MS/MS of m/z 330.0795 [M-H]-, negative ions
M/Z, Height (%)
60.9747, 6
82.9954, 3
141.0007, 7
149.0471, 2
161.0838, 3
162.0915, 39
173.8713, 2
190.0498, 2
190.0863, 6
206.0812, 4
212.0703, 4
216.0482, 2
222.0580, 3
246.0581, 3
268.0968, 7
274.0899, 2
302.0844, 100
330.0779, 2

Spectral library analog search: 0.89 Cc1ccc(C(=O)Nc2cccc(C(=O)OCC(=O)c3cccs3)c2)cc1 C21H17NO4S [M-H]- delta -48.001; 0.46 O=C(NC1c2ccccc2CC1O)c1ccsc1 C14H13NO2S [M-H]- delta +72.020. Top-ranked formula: C17H17NO4S. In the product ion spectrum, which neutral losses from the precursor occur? CO (carbon monoxide) to 302.0844. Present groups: ester; amide; ketone; benzene ring; thiophene. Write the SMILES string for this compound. Cc1ccc(C(=O)OCC(=O)c2cccs2)cc1NC(=O)CC. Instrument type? Orbitrap ID-X. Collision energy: 30% (normalized).
